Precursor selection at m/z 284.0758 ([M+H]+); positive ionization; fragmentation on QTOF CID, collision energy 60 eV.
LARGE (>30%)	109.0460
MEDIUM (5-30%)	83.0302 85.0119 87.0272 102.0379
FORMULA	C13H14FNO3S
SMILES	O=C(Cc1ccc(F)cc1)NC1(C(=O)O)CCSC1
NAME	3-[2-(4-fluorophenyl)acetamido]thiolane-3-carboxylic acid
